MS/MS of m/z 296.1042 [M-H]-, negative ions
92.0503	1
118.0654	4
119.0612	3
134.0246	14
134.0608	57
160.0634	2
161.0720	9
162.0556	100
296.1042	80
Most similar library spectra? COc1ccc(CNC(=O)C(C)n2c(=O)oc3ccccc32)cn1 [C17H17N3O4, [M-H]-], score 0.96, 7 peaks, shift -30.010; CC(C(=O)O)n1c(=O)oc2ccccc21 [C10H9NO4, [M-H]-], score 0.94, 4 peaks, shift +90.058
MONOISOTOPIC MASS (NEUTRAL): 297.1113
Molecular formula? C16H15N3O3
Which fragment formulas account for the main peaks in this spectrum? 162.0556 C9H8NO2-; 161.0720 C9H9N2O-; 134.0608 C8H8NO-; 134.0246 C7H4NO2-; 119.0612 C7H7N2-; 118.0654 C8H8N-
Tentative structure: CC(C(=O)NCc1cccnc1)n1c(=O)oc2ccccc21
Instrument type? Bruker timsTOF Pro 2
Collision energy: 20 eV
Collision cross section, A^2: 167.7
